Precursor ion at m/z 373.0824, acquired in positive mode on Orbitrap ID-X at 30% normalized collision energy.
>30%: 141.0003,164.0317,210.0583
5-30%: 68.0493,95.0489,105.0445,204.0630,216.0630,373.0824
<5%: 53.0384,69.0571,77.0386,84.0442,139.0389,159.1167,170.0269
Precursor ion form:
[M+H]+
Best-fit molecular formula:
C16H15F3N2O3S
Translate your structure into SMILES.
O=S(=O)(c1ccccc1)N1CCC(Oc2cc(C(F)(F)F)ccn2)C1
